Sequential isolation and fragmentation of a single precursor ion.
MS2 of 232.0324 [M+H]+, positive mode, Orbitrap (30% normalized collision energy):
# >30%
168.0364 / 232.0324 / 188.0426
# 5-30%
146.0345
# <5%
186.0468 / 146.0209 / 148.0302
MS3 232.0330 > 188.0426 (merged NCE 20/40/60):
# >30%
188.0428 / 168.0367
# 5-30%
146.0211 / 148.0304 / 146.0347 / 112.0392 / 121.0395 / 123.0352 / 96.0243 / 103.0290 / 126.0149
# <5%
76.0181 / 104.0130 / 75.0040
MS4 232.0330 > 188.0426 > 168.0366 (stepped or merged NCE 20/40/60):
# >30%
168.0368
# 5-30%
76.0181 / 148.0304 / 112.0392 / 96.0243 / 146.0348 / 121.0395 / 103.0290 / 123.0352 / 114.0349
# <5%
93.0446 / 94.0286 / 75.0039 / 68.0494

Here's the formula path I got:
C8H5F3N3O2+ -(CO2)-> C7H5F3N3+ -(FH)-> C7H4F2N3+
Predicted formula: C8H4F3N3O2. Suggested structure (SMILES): O=C(O)c1nnc2c(C(F)(F)F)cccn12.
